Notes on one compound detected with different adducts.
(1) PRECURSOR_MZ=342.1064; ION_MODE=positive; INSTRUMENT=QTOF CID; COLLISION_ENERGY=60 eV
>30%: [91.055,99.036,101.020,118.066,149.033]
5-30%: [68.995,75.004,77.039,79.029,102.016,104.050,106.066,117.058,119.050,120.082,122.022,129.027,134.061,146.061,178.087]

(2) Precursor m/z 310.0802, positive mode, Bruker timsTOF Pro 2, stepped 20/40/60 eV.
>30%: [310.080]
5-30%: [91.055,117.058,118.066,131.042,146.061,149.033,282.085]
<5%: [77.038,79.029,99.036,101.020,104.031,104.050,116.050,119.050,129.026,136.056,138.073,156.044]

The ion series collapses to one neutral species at 341.0991 from 342.1064 as [M+H]+, 341.0991 from 310.0802 as [M+H-CH3OH]+.
1. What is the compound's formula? C15H14F3N3O3
2. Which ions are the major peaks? from the [M+H-CH3OH]+ precursor, 282.085 C13H11F3N3O+; 149.033 C5H4F3N2+; 129.026 C5H3F2N2+; 104.050 C7H6N+; 91.055 C7H7+
3. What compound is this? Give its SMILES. COC(=O)c1ccc(C)c(NC(=O)Cn2ccc(C(F)(F)F)n2)c1
